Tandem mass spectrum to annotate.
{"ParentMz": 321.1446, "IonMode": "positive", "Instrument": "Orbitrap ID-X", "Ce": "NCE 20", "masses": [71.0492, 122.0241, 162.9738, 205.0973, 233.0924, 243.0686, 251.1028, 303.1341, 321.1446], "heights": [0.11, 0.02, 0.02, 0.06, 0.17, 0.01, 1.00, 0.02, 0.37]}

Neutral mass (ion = [M+H]+): 321.1446 - 1.0073 = 320.1373 Da.
5 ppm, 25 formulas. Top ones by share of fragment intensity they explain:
C16H20N2O5 +0.3 ppm, 98%
C14H22F2N2O2S +1.0 ppm, 94%
C10H21N6O4P +3.5 ppm, 97%
Going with C16H20N2O5 here - most fragments fit it, +0.3 ppm off, RDBE 8.
Given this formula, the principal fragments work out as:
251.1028 C12H15N2O4+, loss of C4H6O
233.0924 C12H13N2O3+, loss of C4H8O2
205.0973 C11H13N2O2+, loss of C5H8O3
71.0492 C4H7O+, loss of C12H14N2O4
Each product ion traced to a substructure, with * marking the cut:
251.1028 *Oc1cc(C(=O)N2CCCC(C(=O)O)C2)ccn1
233.0924 *c1cc(C(=O)N2CCCC(C(=O)O)C2)ccn1
205.0973 *Oc1cc(C(=O)N2CCCC(*)C2)ccn1
71.0492 *C1CCOC1
This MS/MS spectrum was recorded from O=C(O)C1CCCN(C(=O)c2ccnc(OC3CCOC3)c2)C1, which has the formula C16H20N2O5.
